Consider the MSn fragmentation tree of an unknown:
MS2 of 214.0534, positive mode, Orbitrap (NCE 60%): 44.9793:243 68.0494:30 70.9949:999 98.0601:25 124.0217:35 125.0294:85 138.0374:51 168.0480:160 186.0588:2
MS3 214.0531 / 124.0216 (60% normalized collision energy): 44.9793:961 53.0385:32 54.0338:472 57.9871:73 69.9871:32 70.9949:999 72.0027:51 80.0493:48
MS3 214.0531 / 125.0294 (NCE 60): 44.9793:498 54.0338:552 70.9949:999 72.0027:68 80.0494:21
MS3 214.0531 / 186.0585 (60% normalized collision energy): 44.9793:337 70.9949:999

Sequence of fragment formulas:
C9H12NO3S+, minus C3H6O3 gives C6H6NS+
C9H12NO3S+, minus C3H5O3 gives C6H7NS+
C9H12NO3S+, minus CO gives C8H12NO2S+
ADDUCT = [M+H]+
FORMULA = C9H11NO3S
SMILES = O=C(O)Cc1csc(C2CCOC2)n1
